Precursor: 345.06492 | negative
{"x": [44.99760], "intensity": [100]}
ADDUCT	[M+HCOO]-
FORMULA	C16H13ClN2O2
GROUPS	nitrile, benzene ring, pyrrolidine, aryl chloride
SMILES	N#Cc1c(N2CCCC2)cc(-c2ccc(Cl)cc2)oc1=O
INSTRUMENT	Orbitrap ID-X
COLLISION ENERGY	NCE 20
